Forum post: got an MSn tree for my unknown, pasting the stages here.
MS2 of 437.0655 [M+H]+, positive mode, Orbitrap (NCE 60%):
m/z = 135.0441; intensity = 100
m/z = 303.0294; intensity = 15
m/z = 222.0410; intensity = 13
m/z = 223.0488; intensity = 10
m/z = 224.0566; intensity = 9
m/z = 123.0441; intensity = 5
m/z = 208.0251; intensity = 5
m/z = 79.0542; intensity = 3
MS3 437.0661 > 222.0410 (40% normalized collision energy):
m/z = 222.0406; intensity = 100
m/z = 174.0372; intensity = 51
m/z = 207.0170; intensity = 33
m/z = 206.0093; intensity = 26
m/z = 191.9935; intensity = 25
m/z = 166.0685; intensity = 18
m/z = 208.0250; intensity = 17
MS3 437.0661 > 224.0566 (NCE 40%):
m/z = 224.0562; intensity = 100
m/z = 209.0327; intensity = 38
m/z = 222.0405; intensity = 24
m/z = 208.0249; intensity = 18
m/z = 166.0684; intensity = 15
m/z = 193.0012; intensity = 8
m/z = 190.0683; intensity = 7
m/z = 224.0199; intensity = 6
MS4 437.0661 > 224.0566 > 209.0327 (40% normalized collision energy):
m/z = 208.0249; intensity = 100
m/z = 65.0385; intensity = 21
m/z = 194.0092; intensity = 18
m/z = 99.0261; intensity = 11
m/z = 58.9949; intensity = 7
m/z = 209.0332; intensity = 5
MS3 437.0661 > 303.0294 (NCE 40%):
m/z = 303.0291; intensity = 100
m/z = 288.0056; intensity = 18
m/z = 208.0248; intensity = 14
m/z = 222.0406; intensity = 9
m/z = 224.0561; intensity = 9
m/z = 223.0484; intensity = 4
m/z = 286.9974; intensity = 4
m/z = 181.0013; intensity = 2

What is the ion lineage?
C19H21N2O4S3+ -(C8H9NO4S)-> C11H12NS2+
C19H21N2O4S3+ -(C8H7NO4S)-> C11H14NS2+ -(CH3)-> C10H11NS2+
1. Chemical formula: C19H20N2O4S3
2. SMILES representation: CC(C)(C)c1csc(-c2csc(S(=O)(=O)NCc3ccc4c(c3)OCO4)c2)n1
3. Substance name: N-[(2H-1,3-BENZODIOXOL-5-YL)METHYL]-4-(4-TERT-BUTYL-1,3-THIAZOL-2-YL)THIOPHENE-2-SULFONAMIDE
